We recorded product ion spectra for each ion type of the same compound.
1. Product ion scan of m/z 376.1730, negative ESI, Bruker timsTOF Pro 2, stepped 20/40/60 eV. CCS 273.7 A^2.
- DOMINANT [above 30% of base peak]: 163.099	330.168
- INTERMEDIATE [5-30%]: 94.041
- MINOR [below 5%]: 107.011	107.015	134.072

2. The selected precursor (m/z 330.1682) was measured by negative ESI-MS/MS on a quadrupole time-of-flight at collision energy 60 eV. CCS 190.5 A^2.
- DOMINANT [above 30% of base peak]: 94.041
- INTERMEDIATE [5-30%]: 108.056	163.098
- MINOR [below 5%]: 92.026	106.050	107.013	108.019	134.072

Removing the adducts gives 331.1748 from 376.1730 as [M+HCOO]-, 331.1755 from 330.1682 as [M-H]-.
- Formula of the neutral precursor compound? C15H21N7O2
- Assign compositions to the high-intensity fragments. from the [M+HCOO]- precursor, 330.168 C15H20N7O2-, 163.099 C8H11N4-, 94.041 C4H4N3-
- Structure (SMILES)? COCCn1cc(NC(=O)N2CCN(c3ncccn3)CC2)cn1
- Name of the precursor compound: N-[1-(2-methoxyethyl)-1H-pyrazol-4-yl]-4-(pyrimidin-2-yl)piperazine-1-carboxamide
